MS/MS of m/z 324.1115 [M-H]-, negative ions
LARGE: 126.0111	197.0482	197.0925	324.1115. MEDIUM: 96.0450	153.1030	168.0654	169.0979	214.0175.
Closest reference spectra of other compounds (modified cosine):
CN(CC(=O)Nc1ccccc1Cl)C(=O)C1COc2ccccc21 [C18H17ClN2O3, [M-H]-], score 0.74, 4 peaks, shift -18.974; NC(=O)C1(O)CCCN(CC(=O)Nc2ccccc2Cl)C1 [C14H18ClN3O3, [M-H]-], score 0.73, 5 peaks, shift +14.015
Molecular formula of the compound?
C15H20ClN3O3
Connectivity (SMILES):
CC(C(=O)Nc1ccccc1Cl)N1CCC(O)(C(N)=O)CC1
Instrument:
Orbitrap ID-X
Energy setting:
NCE 30
